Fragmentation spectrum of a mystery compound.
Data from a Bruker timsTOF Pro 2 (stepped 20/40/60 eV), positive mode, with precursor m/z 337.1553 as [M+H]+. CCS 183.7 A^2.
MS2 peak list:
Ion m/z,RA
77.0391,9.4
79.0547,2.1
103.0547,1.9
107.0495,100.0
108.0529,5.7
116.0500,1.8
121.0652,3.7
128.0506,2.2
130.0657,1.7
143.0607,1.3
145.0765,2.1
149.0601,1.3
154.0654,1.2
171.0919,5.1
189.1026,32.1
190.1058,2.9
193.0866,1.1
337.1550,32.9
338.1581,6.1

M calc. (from [M+H]+): 337.1553 - 1.0073 = 336.1480 Da
Formula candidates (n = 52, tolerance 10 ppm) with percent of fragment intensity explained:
C13H20N8OS -0.2 ppm, 92%
C17H21FN2O4 -1.5 ppm, 95%
C20H20N2O3 +1.9 ppm, 95%
C10H18F2N8O3 +3.1 ppm, 93%
C13H17FN8O2 +6.5 ppm, 93%
Result: C20H20N2O3 (+1.9 ppm, RDBE 12). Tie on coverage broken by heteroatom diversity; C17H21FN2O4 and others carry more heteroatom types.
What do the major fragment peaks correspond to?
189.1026 C11H13N2O+, loss of C9H8O2
171.0919 C11H11N2+, loss of C9H10O3
121.0652 C8H9O+, loss of C12H12N2O2
107.0495 C7H7O+, loss of C13H14N2O2; hydroxybenzyl
77.0391 C6H5+, loss of C14H16N2O3; phenyl
Final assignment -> 3-{4-[3-(4-hydroxyphenyl)propanoyl]morpholin-2-yl}benzonitrile, C20H20N2O3, N#Cc1cccc(C2CN(C(=O)CCc3ccc(O)cc3)CCO2)c1
